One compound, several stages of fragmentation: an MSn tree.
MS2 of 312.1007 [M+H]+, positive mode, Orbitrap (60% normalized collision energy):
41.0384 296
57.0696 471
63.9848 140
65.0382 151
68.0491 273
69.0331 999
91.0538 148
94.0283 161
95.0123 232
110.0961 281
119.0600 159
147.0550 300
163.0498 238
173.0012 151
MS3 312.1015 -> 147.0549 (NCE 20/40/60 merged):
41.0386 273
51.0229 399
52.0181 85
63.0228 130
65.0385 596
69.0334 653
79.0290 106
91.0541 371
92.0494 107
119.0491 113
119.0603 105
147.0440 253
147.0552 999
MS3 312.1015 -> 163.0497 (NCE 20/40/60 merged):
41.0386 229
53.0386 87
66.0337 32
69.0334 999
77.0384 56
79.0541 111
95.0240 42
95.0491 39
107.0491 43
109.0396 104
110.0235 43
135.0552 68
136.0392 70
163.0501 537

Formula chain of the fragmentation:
C13H18N3O4S+ -(C5H11NO3S)-> C8H7N2O+
C13H18N3O4S+ -(C5H11NO2S)-> C8H7N2O2+
FORMULA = C13H17N3O4S
NAME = 5-(5-CYCLOPROPYL-1,3,4-OXADIAZOL-2-YL)-N-(2-METHYLPROPYL)FURAN-2-SULFONAMIDE
SMILES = CC(C)CNS(=O)(=O)c1ccc(-c2nnc(C3CC3)o2)o1
